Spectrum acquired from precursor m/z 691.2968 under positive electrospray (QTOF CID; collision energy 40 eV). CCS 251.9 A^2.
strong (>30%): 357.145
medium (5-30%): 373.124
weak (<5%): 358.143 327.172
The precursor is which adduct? [2M+Na]+. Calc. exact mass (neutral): 334.1542. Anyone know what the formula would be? C18H18N6O. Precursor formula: C36H36N12NaO2+.
